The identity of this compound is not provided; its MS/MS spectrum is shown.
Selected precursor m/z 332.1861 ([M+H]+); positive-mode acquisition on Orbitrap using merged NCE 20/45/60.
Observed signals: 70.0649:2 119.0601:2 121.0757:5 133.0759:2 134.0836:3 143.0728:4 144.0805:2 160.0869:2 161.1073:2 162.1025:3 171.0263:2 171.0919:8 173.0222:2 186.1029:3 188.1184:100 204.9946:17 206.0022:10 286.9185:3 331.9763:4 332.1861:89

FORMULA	C20H21N5
NAME	4-[4-(6-Cyclopropylpyridazin-3-yl)piperazin-1-yl]quinoline
SMILES	c1ccc2nccc(N3CCN(c4ccc(C5CC5)nn4)CC3)c2c1
